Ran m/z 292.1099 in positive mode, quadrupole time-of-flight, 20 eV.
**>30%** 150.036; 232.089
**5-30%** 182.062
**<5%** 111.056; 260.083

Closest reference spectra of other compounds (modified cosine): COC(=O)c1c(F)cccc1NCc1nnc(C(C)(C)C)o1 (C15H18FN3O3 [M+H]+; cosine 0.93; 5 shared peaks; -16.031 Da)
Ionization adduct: [M+H]+
What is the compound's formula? C14H14FN3O3
Which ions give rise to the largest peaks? 232.089 C12H11FN3O+, 182.062 C9H9FNO2+, 150.036 C8H5FNO+
Compound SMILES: COC(=O)c1c(F)cccc1NCc1nnc(C2CC2)o1
Exam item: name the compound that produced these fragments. methyl 2-{[(5-cyclopropyl-1,3,4-oxadiazol-2-yl)methyl]amino}-6-fluorobenzoate
